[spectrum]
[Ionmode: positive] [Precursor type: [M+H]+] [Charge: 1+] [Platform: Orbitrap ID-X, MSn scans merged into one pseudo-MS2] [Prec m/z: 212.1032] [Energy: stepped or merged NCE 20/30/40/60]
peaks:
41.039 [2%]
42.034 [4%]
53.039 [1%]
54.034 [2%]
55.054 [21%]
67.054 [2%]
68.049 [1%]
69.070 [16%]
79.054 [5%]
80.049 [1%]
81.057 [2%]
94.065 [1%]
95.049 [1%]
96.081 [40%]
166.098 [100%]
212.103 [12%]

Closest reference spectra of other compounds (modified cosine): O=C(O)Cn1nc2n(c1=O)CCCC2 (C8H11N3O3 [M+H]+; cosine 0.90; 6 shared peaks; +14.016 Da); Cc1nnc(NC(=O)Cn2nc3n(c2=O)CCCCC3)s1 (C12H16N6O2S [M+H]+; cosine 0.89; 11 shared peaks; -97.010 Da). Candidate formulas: C9H13N3O3 (+1.1 ppm), C7H15F2N3S (+2.1 ppm), C6H14FN3O4 (-4.3 ppm). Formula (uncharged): C9H13N3O3. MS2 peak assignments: 166.098 C8H12N3O+; 69.070 C5H9+; 55.054 C4H7+. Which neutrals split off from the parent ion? CH2O2 (formic acid (or H2O + CO)) to 166.098. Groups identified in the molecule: carboxylic acid. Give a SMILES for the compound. c1(=O)n(CC(=O)O)nc2n1CCCCC2.
